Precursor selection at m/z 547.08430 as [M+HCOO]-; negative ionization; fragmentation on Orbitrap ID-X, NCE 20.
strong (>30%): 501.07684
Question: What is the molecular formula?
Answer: C24H12F6N4O2
Question: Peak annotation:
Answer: 501.07684 C24H11F6N4O2-
Question: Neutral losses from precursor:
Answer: CH2O2 (formic acid from the adduct) to 501.07684
Question: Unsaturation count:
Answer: 18
Question: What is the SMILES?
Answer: N#Cc1ccc(NC(=O)c2cccc(C(=O)Nc3ccc(C#N)c(C(F)(F)F)c3)c2)cc1C(F)(F)F
Question: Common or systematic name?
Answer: DJ-V-159
